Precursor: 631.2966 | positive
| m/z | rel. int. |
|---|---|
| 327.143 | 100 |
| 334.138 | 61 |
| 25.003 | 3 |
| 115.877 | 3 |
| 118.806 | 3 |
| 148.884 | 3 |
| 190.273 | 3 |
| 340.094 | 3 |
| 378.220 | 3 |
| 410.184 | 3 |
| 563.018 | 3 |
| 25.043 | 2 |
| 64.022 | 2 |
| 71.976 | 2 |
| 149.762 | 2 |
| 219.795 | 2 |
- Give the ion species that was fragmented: [2M+Na]+
- Proposed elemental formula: C15H20N4O3
- Fragment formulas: 327.143 C15H20N4NaO3+
- What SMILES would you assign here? Cc1noc(C)c1CNC(=O)c1n[nH]c2c1CC(C)OC2C
- Instrument: Bruker timsTOF Pro 2
- Which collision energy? 60 eV
- CCS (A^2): 245.6
